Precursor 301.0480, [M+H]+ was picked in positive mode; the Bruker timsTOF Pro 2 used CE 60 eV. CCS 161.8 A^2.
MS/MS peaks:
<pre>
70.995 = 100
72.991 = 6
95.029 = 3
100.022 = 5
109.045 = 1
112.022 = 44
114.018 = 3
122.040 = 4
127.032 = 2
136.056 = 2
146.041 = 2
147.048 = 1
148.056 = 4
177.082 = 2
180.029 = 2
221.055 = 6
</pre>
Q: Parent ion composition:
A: C12H14FN2O2S2+
Q: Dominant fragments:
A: 221.055 C11H10FN2S+; 112.022 C5H6NS+; 100.022 C4H6NS+
Q: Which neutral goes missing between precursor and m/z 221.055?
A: CH4O2S
Q: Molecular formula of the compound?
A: C12H13FN2O2S2
Q: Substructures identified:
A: aniline nitrogen; sulfonamide; benzene ring; thiazole; aryl fluoride
Q: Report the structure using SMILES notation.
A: c1(CN(c2ccc(F)cc2)S(C)(=O)=O)csc(C)n1
